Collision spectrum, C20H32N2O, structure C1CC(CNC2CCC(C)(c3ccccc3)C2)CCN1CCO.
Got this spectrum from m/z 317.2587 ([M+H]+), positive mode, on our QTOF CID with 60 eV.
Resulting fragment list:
82.066  5 [C5H8N+]; 88.077  3 [C4H10NO+]; 91.055  9 [C7H7+]; 98.097  26 [C6H12N+]; 100.076  3 [C5H10NO+]; 114.092  3 [C6H12NO+]; 124.113  3 [C8H14N+]; 142.124  100 [C8H16NO+].
CCS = 180.6
